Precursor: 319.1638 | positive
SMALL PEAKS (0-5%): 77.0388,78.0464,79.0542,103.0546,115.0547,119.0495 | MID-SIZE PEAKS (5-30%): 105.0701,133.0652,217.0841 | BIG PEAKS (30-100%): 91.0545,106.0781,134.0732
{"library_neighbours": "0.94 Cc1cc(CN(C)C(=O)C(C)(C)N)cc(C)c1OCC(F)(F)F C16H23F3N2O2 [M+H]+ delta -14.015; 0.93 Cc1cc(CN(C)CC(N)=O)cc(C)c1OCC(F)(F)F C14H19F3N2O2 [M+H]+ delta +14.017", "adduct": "[M+H]+", "formula": "C15H21F3N2O2", "precursor_ion": "C15H22F3N2O2+", "fragments": "217.0841 C11H12F3O+, 133.0652 C9H9O+, 119.0495 C8H7O+, 115.0547 C9H7+, 106.0781 C8H10+, 105.0701 C8H9+, 91.0545 C7H7+, 77.0388 C6H5+", "diagnostic_ions": "91.0545 = benzyl/tropylium; 77.0388 = phenyl", "rdbe": "5", "smiles": "CN(Cc1cc(C)c(OCC(F)(F)F)c(C)c1)C(C)C(N)=O", "instrument": "Bruker timsTOF Pro 2", "collision_energy": "60 eV", "ccs": "174.6"}
